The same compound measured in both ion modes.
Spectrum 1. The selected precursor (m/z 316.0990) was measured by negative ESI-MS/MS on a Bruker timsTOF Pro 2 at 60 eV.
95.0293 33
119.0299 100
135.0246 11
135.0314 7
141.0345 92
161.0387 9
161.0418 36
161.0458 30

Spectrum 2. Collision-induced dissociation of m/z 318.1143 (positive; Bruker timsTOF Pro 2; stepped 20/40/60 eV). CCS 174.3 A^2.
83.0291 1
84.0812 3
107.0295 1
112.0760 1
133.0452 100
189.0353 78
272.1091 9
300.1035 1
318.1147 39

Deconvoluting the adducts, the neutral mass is 317.1063 from 316.0990 as [M-H]-; 317.1070 from 318.1143 as [M+H]+.
Top-ranked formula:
C17H16FNO4
Assign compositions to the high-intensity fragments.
from the [M-H]- precursor, 161.0418 C10H6FO-; 141.0345 C10H5O-; 135.0314 C7H5NO2-; 95.0293 C6H4F-
Identify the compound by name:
1-[5-(4-fluorophenyl)furan-2-carbonyl]-3-methylpyrrolidine-3-carboxylic acid
Which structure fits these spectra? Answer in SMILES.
CC1(C(=O)O)CCN(C(=O)c2ccc(-c3ccc(F)cc3)o2)C1
